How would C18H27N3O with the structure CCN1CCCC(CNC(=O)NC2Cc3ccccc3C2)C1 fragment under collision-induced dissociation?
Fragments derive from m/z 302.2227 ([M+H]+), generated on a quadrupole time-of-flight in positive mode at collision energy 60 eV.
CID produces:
DOMINANT, 30-100% | 169.1343 [C9H17N2O+], 126.1286 [C8H16N+], 124.1130 [C8H14N+], 117.0708 [C9H9+], 115.0551 [C9H7+], 72.0812 [C4H10N+]
INTERMEDIATE, 5-30% | 141.1028 [C7H13N2O+], 112.1130 [C7H14N+], 98.0971 [C6H12N+], 96.0817 [C6H10N+], 91.0548 [C7H7+], 84.0814 [C5H10N+], 81.0706 [C6H9+], 79.0545 [C6H7+]
MINOR, 0-5% | 82.0659 [C5H8N+], 70.0656 [C4H8N+]
Ion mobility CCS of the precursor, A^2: 177.6
